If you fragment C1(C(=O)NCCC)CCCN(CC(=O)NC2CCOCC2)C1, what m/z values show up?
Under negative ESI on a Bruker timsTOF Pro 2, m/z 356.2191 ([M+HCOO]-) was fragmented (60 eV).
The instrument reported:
s [30-100%]: 157.0992 [C7H13N2O2-]
m [5-30%]: 140.1098 [C8H14NO-] 72.0447 [C3H6NO-] 152.1088 [C9H14NO-]
